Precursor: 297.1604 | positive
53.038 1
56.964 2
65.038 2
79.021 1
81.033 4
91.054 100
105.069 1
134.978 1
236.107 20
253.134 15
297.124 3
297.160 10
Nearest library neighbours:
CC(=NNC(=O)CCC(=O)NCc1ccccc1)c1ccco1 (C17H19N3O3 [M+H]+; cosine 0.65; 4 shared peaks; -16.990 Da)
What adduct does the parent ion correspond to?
[M+H-H2O]+
Give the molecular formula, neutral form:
C18H22N2O3
Substructures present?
carboxylic acid; amide; nitrile; benzene ring
Inferred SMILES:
N#CCCN(Cc1ccccc1)C(=O)C1CCCCC1C(=O)O
Instrument:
Orbitrap ID-X
Collision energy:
merged NCE 20/30/60
